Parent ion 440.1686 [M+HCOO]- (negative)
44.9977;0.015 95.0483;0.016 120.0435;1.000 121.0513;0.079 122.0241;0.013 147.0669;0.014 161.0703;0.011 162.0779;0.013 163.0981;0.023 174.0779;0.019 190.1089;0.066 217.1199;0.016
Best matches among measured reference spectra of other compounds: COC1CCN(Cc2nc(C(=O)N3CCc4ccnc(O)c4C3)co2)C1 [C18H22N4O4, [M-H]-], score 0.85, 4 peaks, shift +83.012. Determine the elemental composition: C19H21N7O3. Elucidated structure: Cc1nnc2cc(N3CCN(C(=O)Nc4ccc5c(c4)OCCO5)CC3)cnn12. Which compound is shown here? N-(2,3-DIHYDRO-1,4-BENZODIOXIN-6-YL)-4-{3-METHYL-[1,2,4]TRIAZOLO[4,3-B]PYRIDAZIN-7-YL}PIPERAZINE-1-CARBOXAMIDE. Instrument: Orbitrap ID-X. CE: NCE 60%.
